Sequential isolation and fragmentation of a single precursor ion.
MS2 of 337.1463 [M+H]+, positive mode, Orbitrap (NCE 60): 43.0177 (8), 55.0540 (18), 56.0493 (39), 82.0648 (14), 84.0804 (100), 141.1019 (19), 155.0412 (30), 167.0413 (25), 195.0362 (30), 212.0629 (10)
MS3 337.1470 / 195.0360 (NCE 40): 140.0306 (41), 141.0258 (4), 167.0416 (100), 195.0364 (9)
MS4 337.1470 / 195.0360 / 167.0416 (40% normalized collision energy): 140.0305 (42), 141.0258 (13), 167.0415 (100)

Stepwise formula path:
C16H19F2N4O2+, minus C7H14N2O gives C9H5F2N2O+, minus CO gives C8H5F2N2+
1. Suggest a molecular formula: C16H18F2N4O2
2. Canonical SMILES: CC(=O)N1CCC(NC(=O)Cn2cnc3cc(F)c(F)cc32)CC1
